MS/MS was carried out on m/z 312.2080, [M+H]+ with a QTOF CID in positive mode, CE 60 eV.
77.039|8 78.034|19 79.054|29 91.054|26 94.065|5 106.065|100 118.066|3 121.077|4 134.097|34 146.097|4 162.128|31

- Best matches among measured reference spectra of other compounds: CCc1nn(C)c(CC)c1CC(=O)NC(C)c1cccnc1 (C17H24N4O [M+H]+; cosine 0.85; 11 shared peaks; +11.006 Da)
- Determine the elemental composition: C19H25N3O
- Annotated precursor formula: C19H26N3O+
- Assigned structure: CCN(CC)C(C(=O)NCCc1ccccn1)c1ccccc1
